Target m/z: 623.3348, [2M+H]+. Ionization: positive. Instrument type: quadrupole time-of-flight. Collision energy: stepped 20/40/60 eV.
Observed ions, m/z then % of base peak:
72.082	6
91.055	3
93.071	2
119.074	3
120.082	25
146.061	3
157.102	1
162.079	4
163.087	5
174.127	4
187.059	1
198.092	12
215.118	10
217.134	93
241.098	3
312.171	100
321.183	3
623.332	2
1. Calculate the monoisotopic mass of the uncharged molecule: 311.1634
2. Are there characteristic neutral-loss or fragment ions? 91.055 = benzyl/tropylium
3. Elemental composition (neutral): C18H21N3O2
4. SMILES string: O=C(NCc1ccc(Cn2ccccc2=O)cc1)NCC1CC1
5. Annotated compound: 3-(cyclopropylmethyl)-1-({4-[(2-oxo-1,2-dihydropyridin-1-yl)methyl]phenyl}methyl)urea
